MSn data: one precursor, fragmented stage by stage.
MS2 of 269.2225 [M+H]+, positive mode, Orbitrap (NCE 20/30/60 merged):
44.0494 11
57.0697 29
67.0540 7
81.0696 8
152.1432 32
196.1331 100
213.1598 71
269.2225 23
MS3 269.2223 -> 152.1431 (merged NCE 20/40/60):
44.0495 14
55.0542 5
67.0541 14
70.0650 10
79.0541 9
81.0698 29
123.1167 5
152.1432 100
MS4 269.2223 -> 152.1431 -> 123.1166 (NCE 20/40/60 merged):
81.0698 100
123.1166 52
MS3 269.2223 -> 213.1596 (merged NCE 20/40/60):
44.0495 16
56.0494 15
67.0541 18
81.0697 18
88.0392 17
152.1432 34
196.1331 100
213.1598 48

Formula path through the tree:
C15H29N2O2+ -(C5H11NO2)-> C10H18N+ -(CH3N)-> C9H15+
C15H29N2O2+ -(C4H8)-> C11H21N2O2+
Which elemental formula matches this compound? C15H28N2O2. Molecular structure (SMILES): CC(C)(C)OC(=O)N1CCC2(CCC(N)CC2)CC1.
